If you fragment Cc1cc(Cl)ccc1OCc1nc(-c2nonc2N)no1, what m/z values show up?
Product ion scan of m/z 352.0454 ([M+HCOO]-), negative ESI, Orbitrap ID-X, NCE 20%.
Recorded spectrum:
mz_values: [141.0114,165.0293,306.0407,109.0156,44.9979,107.0125,196.0171,108.0204,123.0073,41.9984]
intensity_values: [100,57,47,34,17,13,7,7,6,4]
